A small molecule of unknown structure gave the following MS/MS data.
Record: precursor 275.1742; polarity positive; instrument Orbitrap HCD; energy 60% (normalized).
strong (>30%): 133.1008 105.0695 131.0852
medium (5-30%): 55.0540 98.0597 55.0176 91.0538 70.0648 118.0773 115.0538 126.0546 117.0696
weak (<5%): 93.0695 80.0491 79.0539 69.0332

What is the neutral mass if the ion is [M+H]+? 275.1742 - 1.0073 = 274.1669 Da.
For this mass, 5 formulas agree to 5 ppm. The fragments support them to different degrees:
C9H19FN8O +1.2 ppm, 94%
C16H22N2O2 -4.4 ppm, 100%
C14H21F3N2 +4.5 ppm, 68%
Only C16H22N2O2 explains m/z 126.0546, assigning it to C6H8NO2+; C9H19FN8O does not.
Final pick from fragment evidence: C16H22N2O2, at -4.4 ppm, RDBE 7.
Taking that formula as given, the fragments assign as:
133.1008 C10H13+, loss of C6H10N2O2
131.0852 C10H11+, loss of C6H12N2O2
118.0773 C9H10+, loss of C7H13N2O2
105.0695 C8H9+, loss of C8H14N2O2
98.0597 C5H8NO+, loss of C11H15NO
91.0538 C7H7+, loss of C9H16N2O2; benzyl/tropylium
70.0648 C4H8N+, loss of C12H15NO2
55.0540 C4H7+, loss of C12H16N2O2
55.0176 C3H3O+, loss of C13H20N2O
Substructure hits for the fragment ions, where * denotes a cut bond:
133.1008 *CCc1c(C)cccc1C
131.0852 *CCc1c(C)cccc1C
118.0773 *Cc1c(C)cccc1C
105.0695 *c1c(C)cccc1C
Verdict: Cc1cccc(C)c1CCNC(=O)C1CCNC(=O)C1 (formula C16H22N2O2).
